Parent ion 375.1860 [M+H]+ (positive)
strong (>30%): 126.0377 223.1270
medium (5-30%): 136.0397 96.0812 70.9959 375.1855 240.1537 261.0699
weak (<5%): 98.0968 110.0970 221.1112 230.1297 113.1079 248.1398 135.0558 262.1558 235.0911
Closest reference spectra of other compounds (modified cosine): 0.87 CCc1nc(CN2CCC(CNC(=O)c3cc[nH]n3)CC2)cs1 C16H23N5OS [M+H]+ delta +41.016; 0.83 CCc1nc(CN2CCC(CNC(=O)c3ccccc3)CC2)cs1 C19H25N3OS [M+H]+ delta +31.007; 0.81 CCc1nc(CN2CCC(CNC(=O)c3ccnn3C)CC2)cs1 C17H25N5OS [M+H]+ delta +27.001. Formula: C19H26N4O2S. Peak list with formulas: 223.1270 C12H19N2S+; 136.0397 C7H6NO2+; 126.0377 C6H8NS+. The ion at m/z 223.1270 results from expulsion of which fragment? C7H8N2O2. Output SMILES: CCc1nc(CN2CCC(CNC(=O)c3c(C)ccnc3O)CC2)cs1. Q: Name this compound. N-({1-[(2-ethyl-1,3-thiazol-4-yl)methyl]piperidin-4-yl}methyl)-2-hydroxy-4-methylpyridine-3-carboxamide. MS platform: Bruker timsTOF Pro 2. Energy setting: 40 eV. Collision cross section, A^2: 187.5.
